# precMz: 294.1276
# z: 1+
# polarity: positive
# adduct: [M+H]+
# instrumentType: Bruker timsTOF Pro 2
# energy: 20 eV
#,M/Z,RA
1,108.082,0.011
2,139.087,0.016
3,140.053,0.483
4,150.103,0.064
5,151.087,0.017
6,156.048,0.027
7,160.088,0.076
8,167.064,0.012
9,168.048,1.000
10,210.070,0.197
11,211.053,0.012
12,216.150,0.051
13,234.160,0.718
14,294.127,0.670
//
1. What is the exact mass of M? 293.1198
2. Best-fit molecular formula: C14H19N3O2S
3. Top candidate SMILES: CC(C)(C)c1nc(Cn2c3c(sc2=O)CCCC3)no1
